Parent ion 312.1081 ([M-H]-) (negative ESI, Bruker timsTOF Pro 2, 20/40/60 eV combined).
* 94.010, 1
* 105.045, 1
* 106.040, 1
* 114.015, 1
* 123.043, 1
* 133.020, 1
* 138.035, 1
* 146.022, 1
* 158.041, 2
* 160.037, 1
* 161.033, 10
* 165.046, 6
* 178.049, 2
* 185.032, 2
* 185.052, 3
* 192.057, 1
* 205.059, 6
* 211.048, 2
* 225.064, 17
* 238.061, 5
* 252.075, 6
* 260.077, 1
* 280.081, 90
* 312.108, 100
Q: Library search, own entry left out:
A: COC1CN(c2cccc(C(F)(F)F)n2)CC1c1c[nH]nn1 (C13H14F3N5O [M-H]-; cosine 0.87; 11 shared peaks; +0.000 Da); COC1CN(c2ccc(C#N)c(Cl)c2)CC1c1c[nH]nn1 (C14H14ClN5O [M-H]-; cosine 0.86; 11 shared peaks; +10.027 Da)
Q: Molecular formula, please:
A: C13H14F3N5O
Q: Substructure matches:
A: methoxy; pyridine; pyrrolidine; trifluoromethyl
Q: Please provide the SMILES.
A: COC1CN(c2ccc(C(F)(F)F)cn2)CC1c1c[nH]nn1
